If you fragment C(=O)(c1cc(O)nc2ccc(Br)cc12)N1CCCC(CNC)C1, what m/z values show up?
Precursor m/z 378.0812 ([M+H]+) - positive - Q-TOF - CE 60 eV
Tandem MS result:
115.0424(15)
193.9607(100)
207.9755(2)
221.9556(13)
249.9516(6)
CCS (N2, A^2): 184.5
